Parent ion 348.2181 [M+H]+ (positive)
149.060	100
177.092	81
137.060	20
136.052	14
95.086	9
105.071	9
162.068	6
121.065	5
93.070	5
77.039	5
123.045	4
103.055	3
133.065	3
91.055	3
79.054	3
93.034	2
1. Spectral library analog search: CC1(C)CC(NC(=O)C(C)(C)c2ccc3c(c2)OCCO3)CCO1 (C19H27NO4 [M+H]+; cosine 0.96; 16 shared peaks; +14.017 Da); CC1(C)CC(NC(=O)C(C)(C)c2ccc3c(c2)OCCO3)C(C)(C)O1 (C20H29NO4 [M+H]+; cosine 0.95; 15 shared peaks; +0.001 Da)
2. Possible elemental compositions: C21H25N5 (-0.5 ppm), C20H29NO4 (+3.4 ppm), C15H27F2N5O2 (-7.1 ppm), C11H28F3N7S (+8.4 ppm); 21 CHNOPSFCl formulas within 10 ppm
3. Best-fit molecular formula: C20H29NO4
4. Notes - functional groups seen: amide; methoxy; benzene ring
5. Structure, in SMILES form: COC1(CNC(=O)C(C)(C)c2ccc3c(c2)OCCO3)CCCCC1
6. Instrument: Bruker timsTOF Pro 2
7. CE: 60 eV
8. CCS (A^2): 185.5
